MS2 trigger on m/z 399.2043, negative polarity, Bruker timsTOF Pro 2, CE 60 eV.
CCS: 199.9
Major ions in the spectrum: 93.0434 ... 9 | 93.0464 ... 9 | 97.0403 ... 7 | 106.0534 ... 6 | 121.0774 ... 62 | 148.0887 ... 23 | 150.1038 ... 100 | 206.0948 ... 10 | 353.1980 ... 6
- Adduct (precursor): [M+HCOO]-
- Which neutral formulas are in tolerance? C14H32Cl2N6 (-1.3 ppm), C20H26N4O2 (+1.5 ppm), C15H26F4N4O (+5.1 ppm), C18H36Cl2O2 (-8.9 ppm), C16H22N10 (+9.1 ppm); 41 CHNOPSFCl formulas within 10 ppm
- what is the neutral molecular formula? C20H26N4O2
- What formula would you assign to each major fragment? 206.0948 C10H12N3O2-; 150.1038 C8H12N3-; 148.0887 C8H10N3-; 121.0774 C7H9N2-; 93.0464 C5H5N2-
- Substructures: amide, tertiary amine, benzene ring, piperidine, morpholine, imidazole
- Annotation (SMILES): O=C(C1CN(Cc2ccccc2)CCO1)N1CCC(c2c[nH]cn2)CC1
